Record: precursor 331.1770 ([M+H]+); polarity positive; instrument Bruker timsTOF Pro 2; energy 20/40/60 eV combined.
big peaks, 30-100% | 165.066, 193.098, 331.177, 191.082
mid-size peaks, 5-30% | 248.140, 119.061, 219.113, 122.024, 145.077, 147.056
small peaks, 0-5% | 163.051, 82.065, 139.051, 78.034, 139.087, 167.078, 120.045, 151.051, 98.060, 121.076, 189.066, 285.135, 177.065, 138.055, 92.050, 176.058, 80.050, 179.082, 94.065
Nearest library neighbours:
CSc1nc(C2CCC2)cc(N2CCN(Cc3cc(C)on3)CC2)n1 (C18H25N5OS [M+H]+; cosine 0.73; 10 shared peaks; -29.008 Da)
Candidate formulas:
C17H22N4O3 (+1.6 ppm), C14H29ClF2N2S (-3.3 ppm), C14H26ClF3N2O (+3.5 ppm), C10H27FN6OS2 (+7.7 ppm), C13H18N10O (+9.7 ppm); 39 CHNOPSFCl formulas within 10 ppm
Candidate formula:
C17H22N4O3
Tentative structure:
CCOC(=O)c1ccc(N2CCN(Cc3cc(C)on3)CC2)nc1
